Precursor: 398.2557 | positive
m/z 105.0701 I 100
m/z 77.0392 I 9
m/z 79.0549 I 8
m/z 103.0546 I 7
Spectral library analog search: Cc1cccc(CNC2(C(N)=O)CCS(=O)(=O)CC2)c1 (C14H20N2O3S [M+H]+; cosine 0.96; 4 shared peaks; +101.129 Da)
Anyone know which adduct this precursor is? [M+H]+
Candidate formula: C22H31N5O2
Structural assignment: Cc1noc(C2CCN(C(=O)NC3CCN(Cc4ccccc4C)CC3)CC2)n1
Which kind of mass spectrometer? Bruker timsTOF Pro 2
Energy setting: 60 eV
Collision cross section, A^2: 199.0
